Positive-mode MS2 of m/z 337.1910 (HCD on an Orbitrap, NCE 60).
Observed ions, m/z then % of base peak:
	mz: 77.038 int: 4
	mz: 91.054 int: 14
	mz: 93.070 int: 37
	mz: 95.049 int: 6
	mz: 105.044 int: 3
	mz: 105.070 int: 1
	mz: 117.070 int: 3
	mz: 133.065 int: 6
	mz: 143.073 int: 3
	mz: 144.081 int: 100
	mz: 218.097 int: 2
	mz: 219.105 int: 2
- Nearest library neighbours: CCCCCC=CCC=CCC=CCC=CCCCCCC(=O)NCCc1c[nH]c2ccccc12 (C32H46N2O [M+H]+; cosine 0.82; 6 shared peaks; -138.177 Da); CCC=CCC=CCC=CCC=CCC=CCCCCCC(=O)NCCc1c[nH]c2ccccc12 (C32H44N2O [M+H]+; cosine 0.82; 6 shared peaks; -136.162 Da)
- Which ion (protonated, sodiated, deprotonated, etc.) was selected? [M+H]+
- Formulas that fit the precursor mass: C21H24N2O2 (-0.2 ppm), C13H28N4O4S (+1.8 ppm), C8H23F3N8O3 (-2.4 ppm), C16H25ClN6 (+2.4 ppm); 15 CHNOPSFCl formulas within 5 ppm
- Which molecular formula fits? C21H24N2O2
- Chemical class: Alkaloids and derivatives / Ibogan-type alkaloids
- Which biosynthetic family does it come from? Alkaloids > Tryptophan alkaloids > Iboga type
- Key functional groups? ester, methoxy, tertiary amine, benzene ring, indole, piperidine
- Give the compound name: Catharanthine
- Best-matching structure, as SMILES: CCC1=CC2CN3CCc4c([nH]c5ccccc45)C(C(=O)OC)(C2)C13
- Known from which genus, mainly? Catharanthus
